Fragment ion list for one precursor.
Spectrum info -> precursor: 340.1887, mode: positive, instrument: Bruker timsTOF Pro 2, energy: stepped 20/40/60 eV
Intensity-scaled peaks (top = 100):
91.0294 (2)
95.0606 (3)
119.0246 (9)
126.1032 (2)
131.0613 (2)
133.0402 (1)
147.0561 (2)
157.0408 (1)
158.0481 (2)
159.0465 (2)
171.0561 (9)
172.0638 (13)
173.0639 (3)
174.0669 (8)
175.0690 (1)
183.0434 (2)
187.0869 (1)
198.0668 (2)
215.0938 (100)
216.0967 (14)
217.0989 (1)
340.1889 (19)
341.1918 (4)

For [M+H]+ the neutral molecule weighs 340.1887 - 1.0073 = 339.1814.
Only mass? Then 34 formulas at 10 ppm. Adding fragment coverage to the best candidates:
C14H22FN7O2 -1.4 ppm, 89%
C17H21N7O +2.0 ppm, 94%
C15H26N5O2P -2.9 ppm, 87%
C10H26N7O4P +8.9 ppm, 83%
C17H21N7O explains the most fragment signal, so it is taken as the formula (+2.0 ppm, 11 rings plus double bonds).
Going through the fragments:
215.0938 C11H11N4O+, loss of C6H11N3
119.0246 C6H3N2O+, loss of C11H19N5
95.0606 C5H7N2+, loss of C12H15N5O
Best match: 1-[6-(3,5-dimethyl-1H-pyrazol-1-yl)pyridin-3-yl]-3-methyl-3-[(1-methyl-1H-pyrazol-4-yl)methyl]urea (C17H21N7O), SMILES Cc1cc(C)n(-c2ccc(NC(=O)N(C)Cc3cnn(C)c3)cn2)n1
